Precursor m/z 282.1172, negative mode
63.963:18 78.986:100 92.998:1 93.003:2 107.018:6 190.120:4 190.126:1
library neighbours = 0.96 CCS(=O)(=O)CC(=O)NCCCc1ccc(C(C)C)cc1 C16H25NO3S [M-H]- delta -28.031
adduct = [M-H]-
formula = C14H21NO3S
smiles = CCS(=O)(=O)CC(=O)NCc1cccc(C(C)C)c1
instrument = Bruker timsTOF Pro 2
collision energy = 40 eV
ccs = 172.3
